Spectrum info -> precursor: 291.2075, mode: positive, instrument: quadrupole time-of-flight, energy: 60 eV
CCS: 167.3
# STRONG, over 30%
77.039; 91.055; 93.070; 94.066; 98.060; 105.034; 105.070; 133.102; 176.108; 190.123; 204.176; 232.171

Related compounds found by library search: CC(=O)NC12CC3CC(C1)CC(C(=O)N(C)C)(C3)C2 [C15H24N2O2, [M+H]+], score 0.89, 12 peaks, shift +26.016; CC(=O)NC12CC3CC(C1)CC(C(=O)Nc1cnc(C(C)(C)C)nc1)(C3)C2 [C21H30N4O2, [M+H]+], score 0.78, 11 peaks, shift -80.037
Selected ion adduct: [M+H]+
Determine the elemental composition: C17H26N2O2
What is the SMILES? CC(=O)NC12CC3CC(C1)CC(C(=O)N1CCCC1)(C3)C2
